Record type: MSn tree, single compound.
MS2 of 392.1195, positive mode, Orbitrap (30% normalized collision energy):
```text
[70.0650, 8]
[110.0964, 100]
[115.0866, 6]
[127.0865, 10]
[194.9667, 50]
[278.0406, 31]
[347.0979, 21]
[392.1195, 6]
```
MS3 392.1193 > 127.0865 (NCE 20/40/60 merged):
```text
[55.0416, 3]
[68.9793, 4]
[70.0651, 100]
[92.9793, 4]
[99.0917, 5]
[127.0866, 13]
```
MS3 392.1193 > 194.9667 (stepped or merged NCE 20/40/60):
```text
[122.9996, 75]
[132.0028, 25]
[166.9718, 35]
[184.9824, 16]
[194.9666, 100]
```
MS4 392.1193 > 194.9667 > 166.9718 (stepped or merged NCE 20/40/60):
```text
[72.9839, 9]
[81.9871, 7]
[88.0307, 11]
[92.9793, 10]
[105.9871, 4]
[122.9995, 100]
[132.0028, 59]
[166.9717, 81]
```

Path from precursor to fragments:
C19H23ClN3O2S+ -(C13H12ClNOS)-> C6H11N2O+
C19H23ClN3O2S+ -(C10H19N3O)-> C9H4ClOS+ -(CO)-> C8H4ClS+
Q: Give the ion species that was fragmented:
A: [M+H]+
Q: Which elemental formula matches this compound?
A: C19H22ClN3O2S
Q: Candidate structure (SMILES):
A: NC(=O)C1CCCN1C1CCN(C(=O)c2cc3c(Cl)cccc3s2)CC1
